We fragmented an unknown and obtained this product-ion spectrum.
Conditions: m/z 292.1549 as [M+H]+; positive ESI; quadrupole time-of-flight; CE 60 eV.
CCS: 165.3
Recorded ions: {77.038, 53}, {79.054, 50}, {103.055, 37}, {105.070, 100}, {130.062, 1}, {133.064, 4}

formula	C16H21NO4
smiles	Cc1ccc(C)c(C(=O)N(CC(=O)O)C2CCOCC2)c1
name	2-[1-(2,5-dimethylphenyl)-N-(oxan-4-yl)formamido]acetic acid
